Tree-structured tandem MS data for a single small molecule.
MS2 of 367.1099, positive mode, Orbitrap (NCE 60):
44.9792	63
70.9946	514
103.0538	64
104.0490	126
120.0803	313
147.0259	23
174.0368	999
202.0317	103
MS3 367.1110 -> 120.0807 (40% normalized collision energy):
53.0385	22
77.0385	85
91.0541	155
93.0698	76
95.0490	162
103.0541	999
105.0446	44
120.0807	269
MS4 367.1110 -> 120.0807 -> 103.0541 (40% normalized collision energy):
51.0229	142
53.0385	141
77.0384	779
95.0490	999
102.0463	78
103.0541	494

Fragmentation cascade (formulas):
C20H19N2O3S+ -(C12H9NO3S)-> C8H10N+ -(H3N)-> C8H7+
1. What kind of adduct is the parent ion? [M+H]+
2. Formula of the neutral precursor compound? C20H18N2O3S
3. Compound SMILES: O=C(Cc1csc(-c2ccccc2)n1)NC(Cc1ccccc1)C(=O)O
